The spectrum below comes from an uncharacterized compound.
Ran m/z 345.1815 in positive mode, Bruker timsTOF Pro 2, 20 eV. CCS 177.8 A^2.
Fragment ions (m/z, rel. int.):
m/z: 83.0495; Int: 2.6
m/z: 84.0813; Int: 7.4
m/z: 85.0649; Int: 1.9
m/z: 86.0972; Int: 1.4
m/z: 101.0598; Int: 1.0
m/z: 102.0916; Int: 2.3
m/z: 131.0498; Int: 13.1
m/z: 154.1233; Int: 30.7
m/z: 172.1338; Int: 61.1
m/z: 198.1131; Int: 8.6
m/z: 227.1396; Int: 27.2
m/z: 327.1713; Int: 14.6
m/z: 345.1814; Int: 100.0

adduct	[M+H]+
neutral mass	344.1736
precursor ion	C19H25N2O4+
fragments	227.1396 C11H19N2O3+, 172.1338 C9H18NO2+, 154.1233 C9H16NO+
formula	C19H24N2O4
rdbe	9
groups	urea, benzene ring, morpholine, furan
smiles	CC1(C)CN(C(=O)NCc2coc3ccccc23)CC2(CCOC2)O1
name	N-[(1-benzofuran-3-yl)methyl]-7,7-dimethyl-2,6-dioxa-9-azaspiro[4.5]decane-9-carboxamide
